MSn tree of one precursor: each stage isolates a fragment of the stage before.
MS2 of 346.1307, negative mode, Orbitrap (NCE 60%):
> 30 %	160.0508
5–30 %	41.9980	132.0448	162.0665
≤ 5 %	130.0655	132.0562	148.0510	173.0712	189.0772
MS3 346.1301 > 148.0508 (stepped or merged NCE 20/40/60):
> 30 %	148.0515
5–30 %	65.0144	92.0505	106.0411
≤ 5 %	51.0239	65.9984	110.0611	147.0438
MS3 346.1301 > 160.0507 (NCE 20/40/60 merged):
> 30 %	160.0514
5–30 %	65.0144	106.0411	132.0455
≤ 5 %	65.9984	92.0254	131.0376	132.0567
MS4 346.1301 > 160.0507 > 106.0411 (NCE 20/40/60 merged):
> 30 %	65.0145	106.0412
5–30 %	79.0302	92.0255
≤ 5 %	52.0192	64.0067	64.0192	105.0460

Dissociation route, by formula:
C19H16N5O2- -(C12H10N2O)-> C7H6N3O-
C19H16N5O2- -(C11H10N2O)-> C8H6N3O- -(C3H2O)-> C5H4N3-
Q: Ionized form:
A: [M-H]-
Q: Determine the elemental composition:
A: C19H17N5O2
Q: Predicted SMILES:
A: O=C(Cc1c[nH]c2ccccc12)N1CCc2nc3cc[nH]n3c(=O)c2C1
